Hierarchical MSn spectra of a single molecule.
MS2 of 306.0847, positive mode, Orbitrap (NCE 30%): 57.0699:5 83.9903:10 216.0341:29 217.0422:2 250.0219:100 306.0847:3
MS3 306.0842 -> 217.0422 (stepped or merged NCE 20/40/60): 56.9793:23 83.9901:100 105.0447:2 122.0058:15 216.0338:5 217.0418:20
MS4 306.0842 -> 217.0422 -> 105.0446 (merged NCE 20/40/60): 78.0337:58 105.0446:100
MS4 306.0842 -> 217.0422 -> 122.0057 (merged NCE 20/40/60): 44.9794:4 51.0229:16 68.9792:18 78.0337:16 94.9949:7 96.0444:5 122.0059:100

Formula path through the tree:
C13H16N5S2+ -(C4H9S)-> C9H7N5S+
Q: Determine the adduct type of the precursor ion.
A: [M+H]+
Q: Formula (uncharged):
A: C13H15N5S2
Q: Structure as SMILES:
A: CC(C)(C)SCc1nnc2sc(-c3cccnc3)nn12
